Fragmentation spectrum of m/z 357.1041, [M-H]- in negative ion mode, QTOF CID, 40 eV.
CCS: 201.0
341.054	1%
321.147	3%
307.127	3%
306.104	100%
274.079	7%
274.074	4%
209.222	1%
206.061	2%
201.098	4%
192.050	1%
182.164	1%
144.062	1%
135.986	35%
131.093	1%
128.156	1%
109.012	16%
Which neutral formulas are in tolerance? C14H19FN4O4S (+0.8 ppm), C16H23ClN2O3S (-1.2 ppm), C15H20F2N4S2 (+4.6 ppm); 100 CHNOPSFCl formulas within 10 ppm. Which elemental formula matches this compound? C16H23ClN2O3S. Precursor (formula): C16H22ClN2O3S-. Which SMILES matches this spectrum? COCCC(=O)N1CCC(NC(=O)C(C)c2ccc(Cl)s2)CC1.
